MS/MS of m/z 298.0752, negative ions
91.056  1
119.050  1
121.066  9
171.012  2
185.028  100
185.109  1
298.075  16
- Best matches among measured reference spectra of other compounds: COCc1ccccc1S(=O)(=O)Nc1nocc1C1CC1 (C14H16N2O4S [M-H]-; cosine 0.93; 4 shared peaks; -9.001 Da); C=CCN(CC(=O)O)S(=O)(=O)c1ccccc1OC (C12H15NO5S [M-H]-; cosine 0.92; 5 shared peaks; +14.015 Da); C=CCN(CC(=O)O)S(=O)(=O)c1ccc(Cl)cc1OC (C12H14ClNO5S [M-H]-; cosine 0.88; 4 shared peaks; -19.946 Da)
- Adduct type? [M-H]-
- Determine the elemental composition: C13H17NO5S
- Proposed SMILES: COc1ccc(C)cc1S(=O)(=O)N1CCCC1C(=O)O
- Instrument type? Bruker timsTOF Pro 2
- CE: 20 eV
- Collision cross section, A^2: 165.5
